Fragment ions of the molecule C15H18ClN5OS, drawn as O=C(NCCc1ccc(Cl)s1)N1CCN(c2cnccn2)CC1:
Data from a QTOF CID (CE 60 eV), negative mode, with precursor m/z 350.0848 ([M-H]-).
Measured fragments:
79.0296 9
93.9927 11
94.0417 100
94.9951 12
108.0566 15
118.0419 8
130.0648 5
149.9995 5
163.0964 4
163.1004 5
